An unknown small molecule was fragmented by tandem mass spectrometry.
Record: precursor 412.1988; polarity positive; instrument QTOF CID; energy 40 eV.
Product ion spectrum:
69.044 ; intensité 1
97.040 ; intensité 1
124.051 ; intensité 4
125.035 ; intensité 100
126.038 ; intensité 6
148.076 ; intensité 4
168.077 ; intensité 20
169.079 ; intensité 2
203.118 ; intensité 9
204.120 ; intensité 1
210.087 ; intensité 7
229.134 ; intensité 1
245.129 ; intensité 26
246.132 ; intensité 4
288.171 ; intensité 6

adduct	[M+H]+
neutral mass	411.1907
precursor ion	C21H26N5O4+
fragments	245.129 C14H17N2O2+; 210.087 C9H12N3O3+; 203.118 C12H15N2O+; 168.077 C7H10N3O2+; 125.035 C5H5N2O2+
formula	C21H25N5O4
rdbe	12
groups	amide; methoxy; benzene ring; morpholine; imidazole; pyrazole
smiles	COc1cccc(-n2nc(C)c(C3COCCN3C(=O)c3cn(C)c(=O)[nH]3)c2C)c1
